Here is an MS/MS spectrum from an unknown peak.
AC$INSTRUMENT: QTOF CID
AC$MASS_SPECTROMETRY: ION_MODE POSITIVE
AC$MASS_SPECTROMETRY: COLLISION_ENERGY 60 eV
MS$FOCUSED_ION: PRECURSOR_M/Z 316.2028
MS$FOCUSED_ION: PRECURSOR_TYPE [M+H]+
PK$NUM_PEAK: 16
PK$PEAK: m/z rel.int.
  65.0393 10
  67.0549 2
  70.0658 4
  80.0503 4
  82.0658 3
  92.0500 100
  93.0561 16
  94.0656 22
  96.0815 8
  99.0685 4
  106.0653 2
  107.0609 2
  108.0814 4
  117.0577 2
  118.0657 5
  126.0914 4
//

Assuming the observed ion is [M+H]+, M is 316.2028 - 1.0073 = 315.1955 Da.
Formula: C18H25N3O2, +2.7 ppm, RDBE 8 (one of 18 candidates at 10 ppm).
Fragments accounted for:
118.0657 C8H8N+, loss of C10H18N2O2
96.0815 C6H10N+, loss of C12H16N2O2
94.0656 C6H8N+, loss of C12H18N2O2
92.0500 C6H6N+, loss of C12H20N2O2
65.0393 C5H5+, loss of C13H21N3O2
The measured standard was 1-cyclopropyl-3-{[(oxolan-2-yl)methyl][(pyridin-3-yl)methyl]amino}pyrrolidin-2-one (C18H25N3O2), SMILES O=C1C(N(Cc2cccnc2)CC2CCCO2)CCN1C1CC1.
Because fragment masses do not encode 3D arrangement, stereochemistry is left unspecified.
